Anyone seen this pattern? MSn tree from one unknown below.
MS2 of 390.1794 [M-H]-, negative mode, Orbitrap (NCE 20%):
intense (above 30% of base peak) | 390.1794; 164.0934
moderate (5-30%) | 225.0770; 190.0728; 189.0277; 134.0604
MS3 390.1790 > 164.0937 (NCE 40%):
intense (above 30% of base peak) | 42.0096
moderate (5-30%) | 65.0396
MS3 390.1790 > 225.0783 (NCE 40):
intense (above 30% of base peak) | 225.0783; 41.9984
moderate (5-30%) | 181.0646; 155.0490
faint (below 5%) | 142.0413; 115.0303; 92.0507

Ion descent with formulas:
C19H20N9O- -(C12H10N4O)-> C7H10N5-
C19H20N9O- -(C7H11N5)-> C12H9N4O-
- Which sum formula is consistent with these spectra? C19H21N9O
- 2D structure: CC1=C(C(=O)Nc2cccc(-c3n[nH]c(C4CC4)n3)c2)C(C)n2nnnc2N1C
